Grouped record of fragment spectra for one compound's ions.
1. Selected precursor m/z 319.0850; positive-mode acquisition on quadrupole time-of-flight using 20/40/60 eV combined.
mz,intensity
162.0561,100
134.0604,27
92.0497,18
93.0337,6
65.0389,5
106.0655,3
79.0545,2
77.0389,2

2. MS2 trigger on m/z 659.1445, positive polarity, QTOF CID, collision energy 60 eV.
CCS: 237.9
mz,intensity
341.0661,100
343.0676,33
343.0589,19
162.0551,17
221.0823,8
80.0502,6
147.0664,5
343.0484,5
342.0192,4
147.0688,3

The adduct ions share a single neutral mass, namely 318.0777 from 319.0850 as [M+H]+; 318.0776 from 659.1445 as [2M+Na]+.
Assigned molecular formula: C16H15ClN2O3. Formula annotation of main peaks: from the [2M+Na]+ precursor, 341.0661 C16H15ClN2NaO3+, 162.0551 C9H8NO2+. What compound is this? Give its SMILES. COc1ccc(Cl)cc1NC(=O)c1cccc(NC(C)=O)c1.
